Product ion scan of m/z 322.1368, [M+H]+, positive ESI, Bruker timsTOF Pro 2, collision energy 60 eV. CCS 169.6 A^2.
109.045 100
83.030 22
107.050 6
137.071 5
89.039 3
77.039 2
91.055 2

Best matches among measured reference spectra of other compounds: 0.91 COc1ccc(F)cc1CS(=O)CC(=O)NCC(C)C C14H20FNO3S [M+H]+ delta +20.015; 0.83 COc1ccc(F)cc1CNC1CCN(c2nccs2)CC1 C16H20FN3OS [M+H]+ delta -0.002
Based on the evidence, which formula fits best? C16H17F2N3O2
For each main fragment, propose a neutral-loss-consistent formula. 137.071 C7H9N2O+; 109.045 C7H6F+; 107.050 C7H7O+
Structure, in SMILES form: O=c1c2c(ncn1Cc1ccccc1OC(F)F)CCNCC2
